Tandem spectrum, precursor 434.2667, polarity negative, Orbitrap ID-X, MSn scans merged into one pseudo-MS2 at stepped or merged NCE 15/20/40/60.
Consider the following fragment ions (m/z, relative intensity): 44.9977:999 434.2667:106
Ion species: [M+HCOO]-. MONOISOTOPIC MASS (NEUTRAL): 389.2678. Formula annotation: C22H35N3O3. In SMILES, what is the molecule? CC1CC(CNC(=O)NCC2CCN(CC(O)c3ccccc3)CC2)CCO1.
